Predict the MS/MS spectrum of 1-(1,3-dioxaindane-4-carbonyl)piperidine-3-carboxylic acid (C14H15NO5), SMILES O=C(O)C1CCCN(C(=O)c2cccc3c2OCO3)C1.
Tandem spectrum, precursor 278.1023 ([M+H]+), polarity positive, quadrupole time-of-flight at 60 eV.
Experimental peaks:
65.039 51
77.039 6
91.018 11
93.034 9
119.013 3
121.029 25
149.024 100
CCS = 157.0
